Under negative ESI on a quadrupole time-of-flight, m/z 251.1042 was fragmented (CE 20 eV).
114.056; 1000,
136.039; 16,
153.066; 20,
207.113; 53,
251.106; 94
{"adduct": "[M-H]-", "formula": "C12H16N2O4", "precursor_ion": "C12H15N2O4-", "rdbe": "6", "smiles": "Cc1noc(C)c1CC(=O)N1CCC(C(=O)O)C1"}
